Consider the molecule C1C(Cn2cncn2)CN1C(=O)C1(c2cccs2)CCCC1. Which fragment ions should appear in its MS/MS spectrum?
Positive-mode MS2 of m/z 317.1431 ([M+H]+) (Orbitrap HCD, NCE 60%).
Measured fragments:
- [67.0539] 47
- [70.0397] 3
- [85.0103] 3
- [97.0103] 100
- [98.0598] 2
- [110.0710] 3
- [140.0817] 5
- [151.0575] 90
